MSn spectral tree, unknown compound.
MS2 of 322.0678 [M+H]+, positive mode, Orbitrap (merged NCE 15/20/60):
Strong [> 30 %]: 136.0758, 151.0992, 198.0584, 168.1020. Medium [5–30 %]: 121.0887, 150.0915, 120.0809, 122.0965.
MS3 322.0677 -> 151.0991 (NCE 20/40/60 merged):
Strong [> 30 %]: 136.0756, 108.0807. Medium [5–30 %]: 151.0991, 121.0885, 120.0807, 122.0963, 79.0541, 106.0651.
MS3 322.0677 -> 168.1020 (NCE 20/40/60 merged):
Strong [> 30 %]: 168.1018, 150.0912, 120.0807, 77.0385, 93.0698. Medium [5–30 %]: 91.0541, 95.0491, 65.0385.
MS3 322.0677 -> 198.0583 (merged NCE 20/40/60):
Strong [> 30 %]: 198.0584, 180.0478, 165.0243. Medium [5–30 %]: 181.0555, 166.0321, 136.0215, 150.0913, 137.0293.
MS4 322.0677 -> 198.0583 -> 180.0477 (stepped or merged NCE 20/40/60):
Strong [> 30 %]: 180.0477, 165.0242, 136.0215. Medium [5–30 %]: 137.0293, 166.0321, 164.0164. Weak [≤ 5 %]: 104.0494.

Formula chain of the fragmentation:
C14H16N3O2S2+ -(C5H3N2OS2)-> C9H13NO+
C14H16N3O2S2+ -(C5H4N2S)-> C9H12NO2S+ -(H2O)-> C9H10NOS+
Suggest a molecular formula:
C14H15N3O2S2
Tentative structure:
COc1c(C)cnc(C[S+]([O-])c2nc3sccc3[nH]2)c1C
